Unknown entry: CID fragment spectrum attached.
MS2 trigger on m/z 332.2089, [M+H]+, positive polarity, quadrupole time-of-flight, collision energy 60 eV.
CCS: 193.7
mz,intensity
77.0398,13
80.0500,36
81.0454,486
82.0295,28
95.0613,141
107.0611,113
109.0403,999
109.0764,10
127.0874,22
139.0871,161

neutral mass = 331.2008
precursor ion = C17H26N5O2+
fragments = 139.0871 C7H11N2O+; 109.0403 C5H5N2O+; 81.0454 C4H5N2+
formula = C17H25N5O2
rdbe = 8
groups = amide; methoxy; pyrazole
smiles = C1CCC(n2ncc(C(=O)NCc3cnn(CCOC)c3)c2C)C1
name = 1-cyclopentyl-N-{[1-(2-methoxyethyl)-1H-pyrazol-4-yl]methyl}-5-methyl-1H-pyrazole-4-carboxamide
